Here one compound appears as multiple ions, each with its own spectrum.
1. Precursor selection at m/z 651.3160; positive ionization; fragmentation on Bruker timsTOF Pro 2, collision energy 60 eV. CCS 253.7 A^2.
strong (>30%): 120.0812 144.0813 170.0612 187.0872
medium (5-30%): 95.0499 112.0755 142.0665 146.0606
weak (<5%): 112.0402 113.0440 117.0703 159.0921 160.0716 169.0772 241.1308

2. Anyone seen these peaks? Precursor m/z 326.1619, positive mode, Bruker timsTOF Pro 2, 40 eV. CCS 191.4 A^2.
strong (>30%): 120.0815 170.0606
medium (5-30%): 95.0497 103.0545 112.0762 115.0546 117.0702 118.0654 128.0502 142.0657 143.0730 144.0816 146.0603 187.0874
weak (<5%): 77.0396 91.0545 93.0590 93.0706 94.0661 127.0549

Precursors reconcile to 325.1544 from 651.3160 as [2M+H]+; 325.1546 from 326.1619 as [M+H]+.
Formula: C17H19N5O2
Fragments: from the [2M+H]+ precursor, 170.0612 C11H8NO+; 146.0606 C9H8NO+; 144.0813 C10H10N+; 120.0812 C8H10N+; 95.0499 C6H7O+
Smiles: CC(NC(=O)C1=CCCC1)c1ccc(-n2cc(C(N)=O)nn2)cc1
